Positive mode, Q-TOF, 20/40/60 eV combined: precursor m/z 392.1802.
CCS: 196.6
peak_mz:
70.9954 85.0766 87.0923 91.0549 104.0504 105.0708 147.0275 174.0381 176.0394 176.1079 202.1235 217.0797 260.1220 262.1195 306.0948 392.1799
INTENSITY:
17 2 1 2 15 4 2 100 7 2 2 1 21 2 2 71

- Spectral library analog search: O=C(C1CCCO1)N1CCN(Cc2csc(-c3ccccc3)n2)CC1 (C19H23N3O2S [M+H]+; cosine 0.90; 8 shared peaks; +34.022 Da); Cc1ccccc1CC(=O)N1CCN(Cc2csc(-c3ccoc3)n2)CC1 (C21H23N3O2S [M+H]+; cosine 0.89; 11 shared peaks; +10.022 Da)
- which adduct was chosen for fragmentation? [M+H]+
- Formulas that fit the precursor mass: C18H20F3N7 (-0.8 ppm), C23H25N3OS (+2.8 ppm), C15H29N5O3S2 (+4.5 ppm), C14H25N5O8 (+6.7 ppm); 95 CHNOPSFCl formulas within 10 ppm
- Formula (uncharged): C23H25N3OS
- Assigned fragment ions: 260.1220 C14H18N3S+; 174.0381 C10H8NS+; 105.0708 C8H9+
- Structural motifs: amide, tertiary amine, benzene ring, piperazine, thiazole
- Which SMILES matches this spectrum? C(CC(=O)N1CCN(Cc2csc(-c3ccccc3)n2)CC1)c1ccccc1
